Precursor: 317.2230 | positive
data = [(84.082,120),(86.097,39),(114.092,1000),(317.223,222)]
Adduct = [M+H]+
Formula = C19H28N2O2
Fragments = 114.092 C6H12NO+; 86.097 C5H12N+; 84.082 C5H10N+
Smiles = CCN1CCOCC1C(=O)NCC1(Cc2ccccc2)CCC1
Instrument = Bruker timsTOF Pro 2
Collision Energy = 20/40/60 eV combined
Ccs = 175.9
